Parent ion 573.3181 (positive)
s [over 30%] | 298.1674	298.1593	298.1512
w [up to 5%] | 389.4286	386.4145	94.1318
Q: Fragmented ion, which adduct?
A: [2M+Na]+
Q: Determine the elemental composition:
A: C15H21N3O2
Q: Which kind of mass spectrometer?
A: Bruker timsTOF Pro 2
Q: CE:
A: 20 eV
Q: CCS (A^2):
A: 236.4
